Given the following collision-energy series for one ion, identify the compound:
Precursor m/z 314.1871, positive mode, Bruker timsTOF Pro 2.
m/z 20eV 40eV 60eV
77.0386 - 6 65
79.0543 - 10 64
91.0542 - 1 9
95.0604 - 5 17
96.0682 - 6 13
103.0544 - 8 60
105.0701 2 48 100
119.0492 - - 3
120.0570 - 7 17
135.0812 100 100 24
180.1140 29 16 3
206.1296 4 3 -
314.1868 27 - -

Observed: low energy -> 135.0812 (C9H11O+) base peak; high energy -> 105.0701 (C8H9+) base peak.
adduct	[M+H]+
formula	C18H23N3O2
smiles	COc1ccccc1C(C)Nc1ccc(N2CCOCC2)cn1
